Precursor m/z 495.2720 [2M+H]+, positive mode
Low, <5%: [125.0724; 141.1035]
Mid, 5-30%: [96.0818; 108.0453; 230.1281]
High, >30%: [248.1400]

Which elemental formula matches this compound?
C13H17N3O2
MS2 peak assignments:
248.1400 C13H18N3O2+; 230.1281 C13H16N3O+; 108.0453 C6H6NO+; 96.0818 C6H10N+
SMILES:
O=C(NCc1ccc[nH]c1=O)C12CCC1CNC2
Compound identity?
rac-(1R,5R)-N-[(2-oxo-1,2-dihydropyridin-3-yl)methyl]-3-azabicyclo[3.2.0]heptane-1-carboxamide
Instrument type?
Bruker timsTOF Pro 2
CE:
40 eV
CCS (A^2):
219.3
